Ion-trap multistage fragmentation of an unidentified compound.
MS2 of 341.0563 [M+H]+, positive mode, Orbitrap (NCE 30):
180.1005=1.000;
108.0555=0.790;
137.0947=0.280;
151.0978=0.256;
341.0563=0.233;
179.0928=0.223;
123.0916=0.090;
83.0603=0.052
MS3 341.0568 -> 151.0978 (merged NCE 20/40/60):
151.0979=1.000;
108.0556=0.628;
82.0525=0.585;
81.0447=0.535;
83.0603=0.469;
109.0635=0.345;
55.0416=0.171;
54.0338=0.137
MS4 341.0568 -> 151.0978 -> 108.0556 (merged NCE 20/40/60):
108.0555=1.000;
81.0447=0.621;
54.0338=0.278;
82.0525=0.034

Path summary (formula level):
C14H15Cl2N4O2+ -(C7H4Cl2O2)-> C7H11N4+ -(C2H5N)-> C5H6N3+
Formula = C14H14Cl2N4O2
Smiles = CC(Oc1cc(Cl)ccc1Cl)C(=O)NN=Cc1ccnn1C
Name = 2-(2,5-dichlorophenoxy)-N'-[(E)-(1-methyl-1H-pyrazol-5-yl)methylidene]propanehydrazide
